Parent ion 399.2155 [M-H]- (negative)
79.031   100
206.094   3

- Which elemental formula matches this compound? C20H28N6O3
- Proposed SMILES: COCCn1cc(C2C(CNC(=O)c3ccnnc3)CC(=O)N2C(C)(C)C)cn1
- Instrument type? Bruker timsTOF Pro 2
- Which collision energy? 60 eV
- CCS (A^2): 199.0
